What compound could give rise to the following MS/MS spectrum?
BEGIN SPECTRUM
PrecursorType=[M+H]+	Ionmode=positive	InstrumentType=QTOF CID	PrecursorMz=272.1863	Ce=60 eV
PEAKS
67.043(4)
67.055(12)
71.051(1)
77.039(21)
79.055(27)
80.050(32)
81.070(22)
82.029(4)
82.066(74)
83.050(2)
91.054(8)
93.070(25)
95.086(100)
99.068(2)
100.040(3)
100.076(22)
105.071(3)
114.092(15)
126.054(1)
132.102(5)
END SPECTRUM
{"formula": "C14H25NO4", "smiles": "COC1CC(CO)N(C(=O)CC2(O)CCCCC2)C1"}
